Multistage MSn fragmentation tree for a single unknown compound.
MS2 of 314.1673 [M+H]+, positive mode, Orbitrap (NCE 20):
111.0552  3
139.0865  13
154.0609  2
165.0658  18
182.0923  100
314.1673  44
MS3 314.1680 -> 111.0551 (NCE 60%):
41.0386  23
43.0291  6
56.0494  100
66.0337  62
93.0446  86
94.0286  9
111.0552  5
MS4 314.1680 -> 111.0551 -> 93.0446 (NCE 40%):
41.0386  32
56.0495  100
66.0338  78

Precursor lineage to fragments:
C15H22F2N3O2+ -(C10H15F2NO)-> C5H7N2O+ -(H2O)-> C5H5N2+
Give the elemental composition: C15H21F2N3O2. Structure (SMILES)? CCOc1cccc(NC(=O)NC2(C)CCC(F)(F)CC2)n1.
